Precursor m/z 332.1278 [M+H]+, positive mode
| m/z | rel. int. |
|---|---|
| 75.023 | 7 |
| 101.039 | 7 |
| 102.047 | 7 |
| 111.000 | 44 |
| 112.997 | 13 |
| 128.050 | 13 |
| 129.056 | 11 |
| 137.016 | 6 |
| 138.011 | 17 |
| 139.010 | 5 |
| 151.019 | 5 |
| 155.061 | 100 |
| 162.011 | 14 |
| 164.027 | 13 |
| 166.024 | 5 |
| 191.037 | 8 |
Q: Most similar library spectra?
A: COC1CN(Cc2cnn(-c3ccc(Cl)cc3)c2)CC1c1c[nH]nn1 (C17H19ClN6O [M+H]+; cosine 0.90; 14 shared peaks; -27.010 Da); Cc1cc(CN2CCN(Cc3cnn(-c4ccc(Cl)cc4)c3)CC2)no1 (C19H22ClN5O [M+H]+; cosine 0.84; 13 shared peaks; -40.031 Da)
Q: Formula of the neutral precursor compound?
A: C16H18ClN5O
Q: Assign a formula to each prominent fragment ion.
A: 162.011 C9H5ClN+; 155.061 C10H7N2+; 111.000 C6H4Cl+
Q: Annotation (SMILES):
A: c1cc(Cl)ccc1-n1cc(CNc2nnc(CCCC)o2)cn1
Q: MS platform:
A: Bruker timsTOF Pro 2
Q: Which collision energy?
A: 60 eV
Q: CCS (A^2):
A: 187.7
